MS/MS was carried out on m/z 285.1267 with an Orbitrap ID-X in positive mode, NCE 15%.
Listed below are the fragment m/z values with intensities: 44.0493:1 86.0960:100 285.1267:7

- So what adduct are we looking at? [M+H]+
- Formula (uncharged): C13H20N2O3S
- Give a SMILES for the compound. CCCNC(C)C(=O)Nc1c(C)csc1C(=O)OC
- What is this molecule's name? Articaine
